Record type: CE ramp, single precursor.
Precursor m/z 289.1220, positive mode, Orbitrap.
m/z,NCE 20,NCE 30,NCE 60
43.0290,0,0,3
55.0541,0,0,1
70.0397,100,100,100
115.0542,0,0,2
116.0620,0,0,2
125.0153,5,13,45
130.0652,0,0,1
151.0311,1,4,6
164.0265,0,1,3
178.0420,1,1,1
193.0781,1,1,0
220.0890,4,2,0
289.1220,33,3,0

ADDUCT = [M+H]+
FRAGMENTS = 125.0153 C7H6Cl+, 70.0397 C2H4N3+
FORMULA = C15H17ClN4
SMILES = CCCCC(C#N)(Cn1cncn1)c1ccc(Cl)cc1
NAME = Myclobutanil
